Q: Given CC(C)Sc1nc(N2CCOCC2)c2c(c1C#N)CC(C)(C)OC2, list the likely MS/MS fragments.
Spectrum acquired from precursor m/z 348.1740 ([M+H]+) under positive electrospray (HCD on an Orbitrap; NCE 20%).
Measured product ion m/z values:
mz	abundance [%]
148.0757	7
248.0855	10
306.1274	100
348.1736	96
